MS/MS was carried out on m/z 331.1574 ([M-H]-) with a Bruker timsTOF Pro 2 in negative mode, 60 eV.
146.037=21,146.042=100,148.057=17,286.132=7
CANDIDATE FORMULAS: C17H21FN4O2 (-0.5 ppm), C10H21FN10S (-2.6 ppm), C11H27Cl2FN6 (-3.5 ppm), C16H25FO6 (+3.5 ppm), C10H26FN4O5P (+6.6 ppm); 40 CHNOPSFCl formulas within 10 ppm
FORMULA: C17H21FN4O2
SMILES: NC(=O)CN1CCCC(NC(=O)Cc2c[nH]c3cc(F)ccc23)C1
NAME: N-[1-(carbamoylmethyl)piperidin-3-yl]-2-(6-fluoro-1H-indol-3-yl)acetamide
